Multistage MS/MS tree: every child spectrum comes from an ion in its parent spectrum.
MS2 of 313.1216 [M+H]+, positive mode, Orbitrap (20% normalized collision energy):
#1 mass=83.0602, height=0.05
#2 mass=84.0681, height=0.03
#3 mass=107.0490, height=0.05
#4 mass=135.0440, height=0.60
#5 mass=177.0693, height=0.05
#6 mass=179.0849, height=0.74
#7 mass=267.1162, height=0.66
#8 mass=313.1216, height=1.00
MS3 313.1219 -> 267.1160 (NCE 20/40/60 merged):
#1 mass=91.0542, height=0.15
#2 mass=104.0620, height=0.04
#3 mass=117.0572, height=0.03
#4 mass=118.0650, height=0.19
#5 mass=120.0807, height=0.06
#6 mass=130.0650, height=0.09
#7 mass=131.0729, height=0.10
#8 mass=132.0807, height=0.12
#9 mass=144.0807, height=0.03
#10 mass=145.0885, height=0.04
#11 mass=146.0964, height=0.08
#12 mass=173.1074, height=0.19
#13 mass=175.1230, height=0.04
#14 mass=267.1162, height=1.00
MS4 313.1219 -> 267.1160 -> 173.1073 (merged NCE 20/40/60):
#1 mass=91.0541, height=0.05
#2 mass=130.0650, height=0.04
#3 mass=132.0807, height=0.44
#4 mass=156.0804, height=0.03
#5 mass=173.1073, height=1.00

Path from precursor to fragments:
C14H21N2O4S+ -(CH2O2)-> C13H19N2O2S+ -(C2H6O2S)-> C11H13N2+
- Top-ranked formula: C14H20N2O4S
- Enter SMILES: CCS(=O)(=O)N1CCN(C(C(=O)O)c2ccccc2)CC1
